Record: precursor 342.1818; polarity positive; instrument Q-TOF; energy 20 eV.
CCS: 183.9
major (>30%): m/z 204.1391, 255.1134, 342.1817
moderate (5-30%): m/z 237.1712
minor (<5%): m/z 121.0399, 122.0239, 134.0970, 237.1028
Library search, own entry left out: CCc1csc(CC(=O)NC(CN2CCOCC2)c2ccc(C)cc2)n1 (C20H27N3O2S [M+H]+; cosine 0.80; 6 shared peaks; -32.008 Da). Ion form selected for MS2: [M+H]+. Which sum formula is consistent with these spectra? C19H23N3O3. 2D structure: Cc1ccc(C(CN2CCOCC2)NC(=O)c2cccnc2O)cc1.
